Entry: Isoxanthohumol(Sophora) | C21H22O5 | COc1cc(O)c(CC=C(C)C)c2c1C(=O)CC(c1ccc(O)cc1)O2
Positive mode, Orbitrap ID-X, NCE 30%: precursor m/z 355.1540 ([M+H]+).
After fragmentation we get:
147.044: 3
179.034: 100
197.044: 13
235.097: 10
299.092: 22
355.154: 6
